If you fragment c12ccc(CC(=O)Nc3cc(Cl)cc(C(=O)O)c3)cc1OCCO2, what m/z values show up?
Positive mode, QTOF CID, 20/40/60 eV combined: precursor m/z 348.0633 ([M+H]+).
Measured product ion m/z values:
#1 77.0386(70)
#2 91.0544(27)
#3 93.0571(35)
#4 105.0336(38)
#5 121.0650(52)
#6 123.0444(103)
#7 131.0495(20)
#8 149.0603(1000)
#9 154.0059(29)
#10 172.0166(22)
#11 330.0525(36)
#12 348.0634(127)
CCS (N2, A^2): 186.2
